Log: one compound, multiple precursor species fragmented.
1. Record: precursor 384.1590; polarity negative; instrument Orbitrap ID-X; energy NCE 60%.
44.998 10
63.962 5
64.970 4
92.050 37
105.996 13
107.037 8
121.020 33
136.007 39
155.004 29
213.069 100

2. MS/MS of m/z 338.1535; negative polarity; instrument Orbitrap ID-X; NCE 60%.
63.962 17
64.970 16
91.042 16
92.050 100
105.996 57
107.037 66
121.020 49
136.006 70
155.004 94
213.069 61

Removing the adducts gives 339.1608 from 384.1590 as [M+HCOO]-; 339.1608 from 338.1535 as [M-H]-.
- Anyone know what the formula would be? C16H25N3O3S
- Identify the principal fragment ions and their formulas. from the [M-H]- precursor, 213.069 C9H13N2O2S-, 155.004 C6H5NO2S-, 107.037 C6H5NO-, 105.996 C2H4NO2S-, 92.050 C6H6N-
- Structure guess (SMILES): CC(C)NS(=O)(=O)c1ccc(NC(=O)NC2CCCCC2)cc1
